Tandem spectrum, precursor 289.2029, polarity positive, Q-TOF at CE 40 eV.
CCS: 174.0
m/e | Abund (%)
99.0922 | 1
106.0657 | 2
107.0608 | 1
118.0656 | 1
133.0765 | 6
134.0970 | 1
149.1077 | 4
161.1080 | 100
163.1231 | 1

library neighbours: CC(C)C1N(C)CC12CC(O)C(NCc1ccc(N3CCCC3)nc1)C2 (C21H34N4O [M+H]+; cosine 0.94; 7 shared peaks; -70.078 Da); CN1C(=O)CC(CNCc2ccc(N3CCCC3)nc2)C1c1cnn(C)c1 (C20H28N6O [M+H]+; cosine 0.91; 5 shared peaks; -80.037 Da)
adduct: [M+H]+
formula: C16H24N4O
rdbe: 7
smiles: N1CCN(Cc2ccc(N3CCCC3)nc2)C(C)CC1=O
